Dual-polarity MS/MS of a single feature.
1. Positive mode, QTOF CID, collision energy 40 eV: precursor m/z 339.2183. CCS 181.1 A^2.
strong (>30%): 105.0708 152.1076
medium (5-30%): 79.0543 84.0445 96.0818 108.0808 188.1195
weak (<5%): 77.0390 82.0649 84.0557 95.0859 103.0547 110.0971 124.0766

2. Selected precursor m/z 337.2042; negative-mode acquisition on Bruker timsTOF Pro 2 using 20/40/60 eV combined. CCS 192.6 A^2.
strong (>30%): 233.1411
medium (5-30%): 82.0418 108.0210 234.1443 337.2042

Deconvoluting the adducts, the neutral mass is 338.2110 from 339.2183 as [M+H]+, 338.2115 from 337.2042 as [M-H]-.
Formula: C20H26N4O
Fragments: from the [M+H]+ precursor, 188.1195 C11H14N3+; 152.1076 C9H14NO+; 105.0708 C8H9+; 84.0445 C4H6NO+; 79.0543 C6H7+
Smiles: O=C(Nc1ccnn1CCc1ccccc1)C1CC1C1CCNCC1
